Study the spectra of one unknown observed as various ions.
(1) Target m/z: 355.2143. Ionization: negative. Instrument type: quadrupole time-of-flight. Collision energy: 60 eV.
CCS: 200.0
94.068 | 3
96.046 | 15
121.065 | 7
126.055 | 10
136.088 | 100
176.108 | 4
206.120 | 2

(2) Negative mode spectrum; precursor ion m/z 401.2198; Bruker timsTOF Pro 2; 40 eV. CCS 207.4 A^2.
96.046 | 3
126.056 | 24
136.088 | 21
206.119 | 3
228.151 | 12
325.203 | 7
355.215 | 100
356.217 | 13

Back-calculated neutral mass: 356.2216 from 355.2143 as [M-H]-, 356.2216 from 401.2198 as [M+HCOO]-.
Formula: C20H28N4O2
Fragments: from the [M-H]- precursor, 176.108 C11H14NO-, 136.088 C7H10N3-, 126.055 C6H8NO2-, 121.065 C8H9O-, 96.046 C5H6NO-
Smiles: CCc1nc(C)cc(N2CCC3(NC(=O)C4C5COCC54)CCCC23)n1
